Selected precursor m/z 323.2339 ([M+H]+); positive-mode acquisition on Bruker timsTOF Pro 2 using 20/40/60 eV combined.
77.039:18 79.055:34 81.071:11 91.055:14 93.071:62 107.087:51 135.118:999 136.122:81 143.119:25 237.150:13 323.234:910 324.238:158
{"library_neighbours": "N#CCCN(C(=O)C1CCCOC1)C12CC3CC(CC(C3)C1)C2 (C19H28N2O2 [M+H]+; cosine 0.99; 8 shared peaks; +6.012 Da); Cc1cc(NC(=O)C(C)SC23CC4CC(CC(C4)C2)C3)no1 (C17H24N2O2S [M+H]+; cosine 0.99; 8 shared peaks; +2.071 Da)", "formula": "C18H30N2O3", "groups": "amide; alcohol; tertiary amine; piperazine", "smiles": "C12(C(=O)N3CCN(CC(O)CO)CC3)CC3CC(CC(C3)C1)C2"}
